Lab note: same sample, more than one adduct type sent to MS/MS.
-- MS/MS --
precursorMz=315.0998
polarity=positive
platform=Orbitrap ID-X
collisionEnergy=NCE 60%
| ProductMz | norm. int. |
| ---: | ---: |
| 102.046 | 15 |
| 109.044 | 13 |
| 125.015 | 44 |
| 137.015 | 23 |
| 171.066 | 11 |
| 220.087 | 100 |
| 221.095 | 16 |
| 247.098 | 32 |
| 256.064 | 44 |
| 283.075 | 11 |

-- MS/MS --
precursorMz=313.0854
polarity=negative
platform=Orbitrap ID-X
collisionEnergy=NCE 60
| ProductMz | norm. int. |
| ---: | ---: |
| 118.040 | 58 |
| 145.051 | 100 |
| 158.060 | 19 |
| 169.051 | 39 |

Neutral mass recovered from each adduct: 314.0925 from 315.0998 as [M+H]+, 314.0927 from 313.0854 as [M-H]-.
- Chemical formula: C16H15ClN4O
- Exercise: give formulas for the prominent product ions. from the [M-H]- precursor, 169.051 C9H5N4-, 145.051 C7H5N4-
- SMILES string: COC(CNc1ncnc2ncccc12)c1ccccc1Cl
